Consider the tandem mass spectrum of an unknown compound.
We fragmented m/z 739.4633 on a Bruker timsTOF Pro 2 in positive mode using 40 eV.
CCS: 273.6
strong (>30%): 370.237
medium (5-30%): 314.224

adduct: [2M+H]+
formula: C19H27N7O
smiles: C1CCCC1(C)C(=O)NCC12CCCC1CN(c1ccc3nnnn3n1)C2
